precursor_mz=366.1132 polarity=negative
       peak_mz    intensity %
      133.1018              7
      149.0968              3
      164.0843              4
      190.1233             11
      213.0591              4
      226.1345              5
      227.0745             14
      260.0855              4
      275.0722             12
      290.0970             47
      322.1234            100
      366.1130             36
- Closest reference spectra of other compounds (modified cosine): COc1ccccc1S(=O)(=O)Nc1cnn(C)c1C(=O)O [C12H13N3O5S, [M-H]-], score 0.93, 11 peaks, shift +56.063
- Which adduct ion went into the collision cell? [M-H]-
- Give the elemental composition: C16H21N3O5S
- NEUTRAL_LOSSES: CO2 (carbon dioxide) to 322.1234
- Please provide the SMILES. COc1ccc(C(C)(C)C)cc1S(=O)(=O)Nc1cnn(C)c1C(=O)O
- MS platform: Bruker timsTOF Pro 2
- CE: 20/40/60 eV combined
- Collision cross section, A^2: 191.3
